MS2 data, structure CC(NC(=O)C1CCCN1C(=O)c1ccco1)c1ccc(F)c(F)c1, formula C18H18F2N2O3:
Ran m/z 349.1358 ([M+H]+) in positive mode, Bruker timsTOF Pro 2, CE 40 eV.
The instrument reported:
95.0137[100]
101.0393[2]
141.0517[20]
164.0711[60]
